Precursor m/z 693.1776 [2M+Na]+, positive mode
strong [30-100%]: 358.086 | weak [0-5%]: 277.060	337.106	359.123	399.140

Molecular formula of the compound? C15H17N3O4S
Instrument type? Bruker timsTOF Pro 2
Energy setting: 60 eV
CCS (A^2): 264.8
